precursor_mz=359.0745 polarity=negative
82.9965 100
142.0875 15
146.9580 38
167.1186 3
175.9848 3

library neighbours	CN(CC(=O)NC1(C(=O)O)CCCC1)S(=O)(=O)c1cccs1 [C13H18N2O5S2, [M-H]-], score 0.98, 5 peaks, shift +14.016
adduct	[M-H]-
formula	C14H20N2O5S2
groups	carboxylic acid, amide, sulfonamide, thiophene
smiles	CN(CC(=O)NC1(C(=O)O)CCCCC1)S(=O)(=O)c1cccs1
name	1-[2-(N-methylthiophene-2-sulfonamido)acetamido]cyclohexane-1-carboxylic acid
instrument	Bruker timsTOF Pro 2
collision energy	40 eV
ccs	176.5
